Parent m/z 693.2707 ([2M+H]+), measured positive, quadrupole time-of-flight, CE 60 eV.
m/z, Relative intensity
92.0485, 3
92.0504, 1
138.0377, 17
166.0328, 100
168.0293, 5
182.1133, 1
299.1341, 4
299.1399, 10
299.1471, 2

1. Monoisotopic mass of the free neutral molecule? 346.1327
2. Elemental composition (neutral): C16H21F3N2OS
3. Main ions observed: 138.0377 C7H8NS+; 92.0485 C6H6N+
4. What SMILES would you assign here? C(F)(F)(F)CC1CC(C)N(C(=O)c2ncccc2CSC)C1C
